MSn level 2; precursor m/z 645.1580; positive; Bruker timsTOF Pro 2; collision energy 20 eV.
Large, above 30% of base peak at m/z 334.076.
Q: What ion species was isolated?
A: [2M+Na]+
Q: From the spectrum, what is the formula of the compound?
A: C12H14FN5O2S
